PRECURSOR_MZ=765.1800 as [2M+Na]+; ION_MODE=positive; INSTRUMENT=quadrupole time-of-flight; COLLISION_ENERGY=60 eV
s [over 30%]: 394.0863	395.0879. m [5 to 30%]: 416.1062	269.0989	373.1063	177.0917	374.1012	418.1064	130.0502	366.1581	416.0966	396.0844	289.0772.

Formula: C17H22ClNO4S
Smiles: CC(C)(C(=O)N1CCOC(c2cccc(Cl)c2)C1)S(=O)(=O)C1CC1
Name: 1-[2-(3-chlorophenyl)morpholin-4-yl]-2-(cyclopropanesulfonyl)-2-methylpropan-1-one
